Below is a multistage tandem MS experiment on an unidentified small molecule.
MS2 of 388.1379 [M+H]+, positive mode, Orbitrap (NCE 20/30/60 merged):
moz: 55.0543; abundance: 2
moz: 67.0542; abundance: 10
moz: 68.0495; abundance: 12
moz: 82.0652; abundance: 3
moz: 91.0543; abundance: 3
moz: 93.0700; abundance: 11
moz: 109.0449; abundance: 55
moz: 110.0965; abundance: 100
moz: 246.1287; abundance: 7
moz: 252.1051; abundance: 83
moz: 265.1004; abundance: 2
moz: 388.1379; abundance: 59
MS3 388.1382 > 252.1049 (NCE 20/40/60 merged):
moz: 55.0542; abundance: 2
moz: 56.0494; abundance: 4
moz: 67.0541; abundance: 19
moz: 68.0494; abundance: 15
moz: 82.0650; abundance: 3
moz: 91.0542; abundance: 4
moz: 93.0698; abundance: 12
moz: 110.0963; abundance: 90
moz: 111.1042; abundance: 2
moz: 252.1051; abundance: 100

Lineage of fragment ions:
C21H23FNO3S+ -(C8H5FO)-> C13H18NO2S+
Q: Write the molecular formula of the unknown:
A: C21H22FNO3S
Q: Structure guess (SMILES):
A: C(C(=O)N1C2CCC1CC(S(=O)(=O)c1ccccc1)C2)c1ccc(F)cc1
